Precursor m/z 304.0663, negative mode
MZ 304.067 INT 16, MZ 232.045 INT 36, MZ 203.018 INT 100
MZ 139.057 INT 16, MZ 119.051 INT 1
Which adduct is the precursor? [M-H]-
Suggest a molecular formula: C12H16FNO5S
Annotated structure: COc1ccc(S(=O)(=O)N(C)C(C)C(=O)O)c(C)c1F
Which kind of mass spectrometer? Bruker timsTOF Pro 2
CE: 20 eV
CCS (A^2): 167.0
